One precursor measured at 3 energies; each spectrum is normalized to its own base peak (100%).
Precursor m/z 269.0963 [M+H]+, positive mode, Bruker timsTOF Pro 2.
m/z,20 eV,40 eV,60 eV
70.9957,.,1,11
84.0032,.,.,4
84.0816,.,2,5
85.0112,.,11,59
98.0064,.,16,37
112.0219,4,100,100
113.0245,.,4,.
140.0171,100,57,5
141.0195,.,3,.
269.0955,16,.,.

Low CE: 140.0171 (C6H6NOS+) most intense. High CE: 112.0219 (C5H6NS+) most intense.
What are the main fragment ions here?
140.0171 C6H6NOS+; 112.0219 C5H6NS+; 98.0064 C4H4NS+
Which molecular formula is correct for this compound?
C12H16N2O3S
Q: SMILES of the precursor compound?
CC1(C(=O)O)CCN(C(=O)CCc2cscn2)C1
